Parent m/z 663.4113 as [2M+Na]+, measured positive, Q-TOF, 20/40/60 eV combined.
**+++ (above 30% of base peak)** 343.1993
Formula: C18H28N2O3
Fragments: 343.1993 C18H28N2NaO3+
